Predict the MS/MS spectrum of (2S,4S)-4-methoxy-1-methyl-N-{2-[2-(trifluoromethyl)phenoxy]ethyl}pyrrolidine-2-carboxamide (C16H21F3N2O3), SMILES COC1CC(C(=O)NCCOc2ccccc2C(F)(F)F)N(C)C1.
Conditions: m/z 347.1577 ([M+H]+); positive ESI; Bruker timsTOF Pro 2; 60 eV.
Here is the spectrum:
│ M/Z │ Int. │
│ 67.042 │ 8 │
│ 80.050 │ 2 │
│ 82.065 │ 100 │
│ 114.092 │ 12 │
